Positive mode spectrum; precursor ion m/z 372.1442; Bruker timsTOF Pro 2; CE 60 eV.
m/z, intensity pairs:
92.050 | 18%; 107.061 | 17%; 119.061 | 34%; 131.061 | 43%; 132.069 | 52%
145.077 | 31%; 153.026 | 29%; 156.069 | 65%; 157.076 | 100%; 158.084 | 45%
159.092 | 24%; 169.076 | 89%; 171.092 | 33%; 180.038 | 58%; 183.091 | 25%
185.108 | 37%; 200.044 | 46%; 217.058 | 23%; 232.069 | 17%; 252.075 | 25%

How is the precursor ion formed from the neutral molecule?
[M+H]+
Provide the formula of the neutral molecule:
C19H16F3N5
Connectivity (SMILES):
N#Cc1ccc(C(F)(F)F)nc1N1CCC(c2nc3ccccc3[nH]2)CC1
